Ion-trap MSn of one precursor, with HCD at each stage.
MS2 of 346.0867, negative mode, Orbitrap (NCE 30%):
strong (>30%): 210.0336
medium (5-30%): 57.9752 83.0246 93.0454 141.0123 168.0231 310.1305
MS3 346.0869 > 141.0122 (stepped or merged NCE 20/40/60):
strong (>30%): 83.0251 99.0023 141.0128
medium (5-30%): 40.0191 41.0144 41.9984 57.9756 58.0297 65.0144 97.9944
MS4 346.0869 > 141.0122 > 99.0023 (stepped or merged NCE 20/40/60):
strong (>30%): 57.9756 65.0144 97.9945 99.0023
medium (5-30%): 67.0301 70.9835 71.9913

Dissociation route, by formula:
C16H16N3O4S- -(C11H11NO3)-> C5H5N2OS- -(C2H2O)-> C3H3N2S-
{"adduct": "[M-H]-", "formula": "C16H17N3O4S", "smiles": "N1(C(=O)c2csc(NC(C)=O)n2)CCOc2cc(OC)ccc2C1"}
